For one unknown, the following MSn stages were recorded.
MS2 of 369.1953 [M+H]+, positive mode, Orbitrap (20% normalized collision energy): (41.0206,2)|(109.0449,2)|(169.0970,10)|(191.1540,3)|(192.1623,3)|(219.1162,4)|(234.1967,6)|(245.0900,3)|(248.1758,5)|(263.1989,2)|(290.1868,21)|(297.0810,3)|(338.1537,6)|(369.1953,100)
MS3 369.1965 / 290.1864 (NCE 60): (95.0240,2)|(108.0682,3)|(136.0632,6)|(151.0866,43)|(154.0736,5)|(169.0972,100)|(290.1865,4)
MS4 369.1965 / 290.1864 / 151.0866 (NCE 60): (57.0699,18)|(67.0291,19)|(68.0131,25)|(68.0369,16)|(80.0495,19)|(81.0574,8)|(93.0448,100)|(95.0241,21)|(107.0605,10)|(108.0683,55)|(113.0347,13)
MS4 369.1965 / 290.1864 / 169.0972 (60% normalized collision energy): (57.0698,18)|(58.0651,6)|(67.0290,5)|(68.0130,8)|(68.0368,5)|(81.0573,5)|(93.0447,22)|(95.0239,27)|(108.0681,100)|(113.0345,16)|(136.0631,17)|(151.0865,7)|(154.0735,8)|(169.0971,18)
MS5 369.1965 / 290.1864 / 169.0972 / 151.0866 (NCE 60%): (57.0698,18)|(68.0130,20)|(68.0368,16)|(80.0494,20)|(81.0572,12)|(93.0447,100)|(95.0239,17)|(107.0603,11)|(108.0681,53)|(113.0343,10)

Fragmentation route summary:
C17H29N4O3S+, minus CH5NOS gives C16H24N3O2+, minus C8H13NO gives C8H11N2O+
{"formula": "C17H28N4O3S", "smiles": "CN=S1(=O)CCC2(CC1)CN(C(=O)c1nc[nH]c1C(C)(C)C)CCO2"}
